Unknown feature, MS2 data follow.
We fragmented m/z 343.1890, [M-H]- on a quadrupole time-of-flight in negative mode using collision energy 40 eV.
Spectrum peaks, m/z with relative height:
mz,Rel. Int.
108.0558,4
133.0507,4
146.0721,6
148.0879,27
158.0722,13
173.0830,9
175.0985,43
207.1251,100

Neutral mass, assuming [M-H]-: 343.1890 + 1.0073 = 344.1963 Da.
formula_candidates=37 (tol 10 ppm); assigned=C17H24N6O2; error=+0.6 ppm; rdbe=9
Given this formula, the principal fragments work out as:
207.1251 C10H15N4O-, loss of C7H8N2O
175.0985 C9H11N4-, loss of C8H12N2O2
173.0830 C9H9N4-, loss of C8H14N2O2
158.0722 C9H8N3-, loss of C8H15N3O2
148.0879 C8H10N3-, loss of C9H13N3O2
Product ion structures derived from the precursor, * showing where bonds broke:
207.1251 *N1CC(OC)CC1c1nc(C2CC2)n[nH]1
175.0985 *C1CC(c2nc(C3CC3)n[nH]2)N(*)C1
173.0830 *C1CC(c2nc(C3CC3)n[nH]2)N(*)C1
This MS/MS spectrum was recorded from COC1CC(c2nc(C3CC3)n[nH]2)N(C(=O)Cn2nc(C)cc2C)C1, which has the formula C17H24N6O2.
